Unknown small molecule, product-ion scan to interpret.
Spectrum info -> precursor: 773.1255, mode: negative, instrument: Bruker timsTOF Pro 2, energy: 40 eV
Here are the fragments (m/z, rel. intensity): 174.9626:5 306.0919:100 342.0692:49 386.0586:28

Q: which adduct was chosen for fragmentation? [2M-H]-. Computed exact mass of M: 387.0656. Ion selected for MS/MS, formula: C30H35Cl2N6O10S2-. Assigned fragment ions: 306.0919 C14H16N3O3S-, 174.9626 C6H4ClO2S-. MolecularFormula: C15H18ClN3O5S. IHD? 8. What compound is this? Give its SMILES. COCCn1nc(C)c(NS(=O)(=O)c2ccc(C(=O)O)c(Cl)c2)c1C.
